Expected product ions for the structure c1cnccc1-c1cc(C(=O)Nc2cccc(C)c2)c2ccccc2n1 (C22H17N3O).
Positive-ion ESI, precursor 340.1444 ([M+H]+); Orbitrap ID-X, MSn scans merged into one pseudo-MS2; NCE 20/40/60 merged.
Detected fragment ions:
m/z 152.0619; h 2
m/z 169.0648; h 3
m/z 177.0573; h 2
m/z 178.0651; h 6
m/z 179.0729; h 3
m/z 205.0760; h 31; ion C14H9N2+
m/z 206.0838; h 53; ion C14H10N2+
m/z 340.1441; h 100; ion C22H18N3O+
